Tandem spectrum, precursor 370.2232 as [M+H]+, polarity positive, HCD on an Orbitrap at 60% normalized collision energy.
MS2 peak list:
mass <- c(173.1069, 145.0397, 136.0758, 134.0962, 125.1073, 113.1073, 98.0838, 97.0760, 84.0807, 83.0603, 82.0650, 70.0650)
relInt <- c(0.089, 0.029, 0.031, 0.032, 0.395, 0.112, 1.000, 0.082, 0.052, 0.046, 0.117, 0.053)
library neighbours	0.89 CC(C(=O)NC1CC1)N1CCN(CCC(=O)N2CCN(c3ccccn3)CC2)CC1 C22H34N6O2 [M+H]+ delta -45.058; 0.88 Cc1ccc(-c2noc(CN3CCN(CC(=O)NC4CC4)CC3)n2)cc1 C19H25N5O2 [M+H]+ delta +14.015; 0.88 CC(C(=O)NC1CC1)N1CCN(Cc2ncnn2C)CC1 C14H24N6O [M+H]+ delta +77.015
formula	C20H27N5O2
fragments	125.1073 C7H13N2+; 113.1073 C6H13N2+; 98.0838 C5H10N2+; 97.0760 C5H9N2+; 82.0650 C5H8N+
name	N-cyclopropyl-2-{4-[2-(3-phenyl-1,2,4-oxadiazol-5-yl)ethyl]piperazin-1-yl}propanamide
smiles	CC(C(=O)NC1CC1)N1CCN(CCc2nc(-c3ccccc3)no2)CC1
